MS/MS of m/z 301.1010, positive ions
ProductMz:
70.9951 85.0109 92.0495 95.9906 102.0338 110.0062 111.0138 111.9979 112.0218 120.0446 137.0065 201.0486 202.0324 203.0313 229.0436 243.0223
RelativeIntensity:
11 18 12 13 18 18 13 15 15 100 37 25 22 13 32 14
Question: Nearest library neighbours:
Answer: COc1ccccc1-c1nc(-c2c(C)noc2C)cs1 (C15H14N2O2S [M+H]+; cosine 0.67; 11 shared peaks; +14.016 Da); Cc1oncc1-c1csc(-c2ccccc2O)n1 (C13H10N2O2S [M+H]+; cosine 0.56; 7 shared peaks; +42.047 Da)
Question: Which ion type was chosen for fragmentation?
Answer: [M+H]+
Question: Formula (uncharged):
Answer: C16H16N2O2S
Question: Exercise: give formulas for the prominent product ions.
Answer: 229.0436 C12H9N2OS+; 202.0324 C11H8NOS+
Question: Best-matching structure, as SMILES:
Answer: CCOc1ccccc1-c1nc(-c2c(C)noc2C)cs1
Question: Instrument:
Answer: Bruker timsTOF Pro 2
Question: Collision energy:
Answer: 60 eV
Question: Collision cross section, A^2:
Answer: 166.8
